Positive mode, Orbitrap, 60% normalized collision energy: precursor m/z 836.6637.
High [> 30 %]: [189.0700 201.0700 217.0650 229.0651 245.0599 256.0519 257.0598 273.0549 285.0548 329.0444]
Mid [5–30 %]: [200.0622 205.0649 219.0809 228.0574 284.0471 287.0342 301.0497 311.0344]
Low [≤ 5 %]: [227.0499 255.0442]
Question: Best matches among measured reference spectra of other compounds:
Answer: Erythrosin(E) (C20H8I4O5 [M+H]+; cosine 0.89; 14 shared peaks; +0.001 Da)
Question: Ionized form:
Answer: [M+H]+
Question: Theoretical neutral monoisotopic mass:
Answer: 835.6551
Question: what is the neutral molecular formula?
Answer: C20H8I4O5
Question: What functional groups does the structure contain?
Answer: lactone; phenol; benzene ring
Question: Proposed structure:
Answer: O=C1OC2(c3ccccc31)c1cc(I)c(O)c(I)c1Oc1c2cc(I)c(O)c1I
Question: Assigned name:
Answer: Erythrosin B
